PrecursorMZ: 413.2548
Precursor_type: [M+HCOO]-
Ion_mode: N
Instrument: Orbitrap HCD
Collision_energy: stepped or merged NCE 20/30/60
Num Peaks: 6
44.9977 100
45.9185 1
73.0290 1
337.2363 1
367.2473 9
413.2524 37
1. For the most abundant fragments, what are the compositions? 367.2473 C21H35O5-
2. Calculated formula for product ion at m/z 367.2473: C21H35O5-
3. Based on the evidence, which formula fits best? C21H36O5
4. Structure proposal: CC12CCC(O)CC1CCC1C2C(O)CC2(C)C1CCC2(O)C(O)CO
5. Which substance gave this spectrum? Cortol
